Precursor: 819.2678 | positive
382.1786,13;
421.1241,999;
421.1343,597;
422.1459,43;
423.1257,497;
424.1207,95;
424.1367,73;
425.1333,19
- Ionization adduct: [2M+Na]+
- Top-ranked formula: C22H23ClN2O3
- In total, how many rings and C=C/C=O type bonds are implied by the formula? 12
- Instrument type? Bruker timsTOF Pro 2
- Collision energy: 20 eV
- CCS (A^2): 285.3
